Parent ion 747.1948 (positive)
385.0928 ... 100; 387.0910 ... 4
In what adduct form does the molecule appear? [2M+Na]+
Candidate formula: C18H19ClN2O4
Instrument: Bruker timsTOF Pro 2
CE: 20 eV
Collision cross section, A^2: 261.9
